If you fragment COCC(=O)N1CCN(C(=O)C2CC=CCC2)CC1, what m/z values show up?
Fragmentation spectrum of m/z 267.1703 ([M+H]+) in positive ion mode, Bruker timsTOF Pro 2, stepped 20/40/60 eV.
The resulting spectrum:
(77.039 3.2) [C6H5+]
(79.054 15.2) [C6H7+]
(81.070 45.2) [C6H9+]
(99.092 6.7) [C5H11N2+]
(116.071 8.1) [C5H10NO2+]
(125.072 3.0) [C6H9N2O+]
(159.113 100.0) [C7H15N2O2+]
(267.171 28.0) [C14H23N2O3+]
